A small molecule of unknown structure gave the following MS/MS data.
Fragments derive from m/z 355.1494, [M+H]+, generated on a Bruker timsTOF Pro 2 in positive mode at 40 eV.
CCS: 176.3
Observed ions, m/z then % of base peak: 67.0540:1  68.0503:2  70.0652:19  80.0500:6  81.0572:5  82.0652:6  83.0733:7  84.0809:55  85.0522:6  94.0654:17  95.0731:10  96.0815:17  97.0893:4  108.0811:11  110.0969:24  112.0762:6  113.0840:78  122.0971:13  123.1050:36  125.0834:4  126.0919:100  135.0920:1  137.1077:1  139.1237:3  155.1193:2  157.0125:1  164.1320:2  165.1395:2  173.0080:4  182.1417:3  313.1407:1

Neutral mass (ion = [M+H]+): 355.1494 - 1.0073 = 354.1421 Da.
77 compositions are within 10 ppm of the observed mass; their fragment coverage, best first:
C10H23FN8OS2 +0.3 ppm, 99%
C14H24F2N2O4S -1.0 ppm, 99%
C10H23N6O6P +1.3 ppm, 99%
C15H17F3N6O +1.5 ppm, 99%
C17H23FN2O3S +2.2 ppm, 99%
C17H23FN2O3S or C10H23N6O6P? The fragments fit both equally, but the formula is C17H23FN2O3S (+2.2 ppm, RDBE 7).
The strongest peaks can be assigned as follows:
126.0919 C7H12NO+, loss of C10H12FNO2S
123.1050 C8H13N+, loss of C9H11FNO3S
113.0840 C6H11NO+, loss of C11H13FNO2S
110.0969 C7H12N+, loss of C10H12FNO3S
94.0654 C6H8N+, loss of C11H16FNO3S
84.0809 C5H10N+, loss of C12H14FNO3S
70.0652 C4H8N+, loss of C13H16FNO3S; pyrrolinium (proline/pyrrolidine immonium)
Portions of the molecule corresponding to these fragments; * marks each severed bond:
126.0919 *C(*)CN(C(C)=O)C1CC1
113.0840 *CN(C(C)=O)C1CC1
84.0809 *CC1CCCN1*
The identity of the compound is CC(=O)N(CC1CCCN1S(=O)(=O)c1ccc(C)cc1F)C1CC1, formula C17H23FN2O3S.
Stereochemistry: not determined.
